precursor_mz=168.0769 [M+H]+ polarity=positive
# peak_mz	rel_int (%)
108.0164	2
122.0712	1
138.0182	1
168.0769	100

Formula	C7H9N3O2
Smiles	O=C(O)C1CCCc2ncnn21
Instrument	Orbitrap ID-X
Collision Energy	20% (normalized)
